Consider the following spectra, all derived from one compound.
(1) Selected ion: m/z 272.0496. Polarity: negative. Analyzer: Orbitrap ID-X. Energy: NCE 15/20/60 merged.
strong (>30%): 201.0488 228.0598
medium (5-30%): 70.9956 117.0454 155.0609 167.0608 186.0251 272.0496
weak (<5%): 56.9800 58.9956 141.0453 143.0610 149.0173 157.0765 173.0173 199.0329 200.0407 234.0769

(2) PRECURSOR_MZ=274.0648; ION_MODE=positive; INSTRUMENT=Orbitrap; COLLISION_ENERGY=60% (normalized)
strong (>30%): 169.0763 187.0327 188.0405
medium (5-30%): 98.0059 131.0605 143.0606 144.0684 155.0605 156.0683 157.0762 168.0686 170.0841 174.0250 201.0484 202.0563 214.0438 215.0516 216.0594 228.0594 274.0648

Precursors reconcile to 273.0569 from 272.0496 as [M-H]-, 273.0575 from 274.0648 as [M+H]+.
formula: C13H11N3O2S
fragments: from the [M-H]- precursor, 228.0598 C12H10N3S-, 117.0454 C7H5N2-
smiles: Cc1ncsc1-c1nc2ccccc2n1CC(=O)O
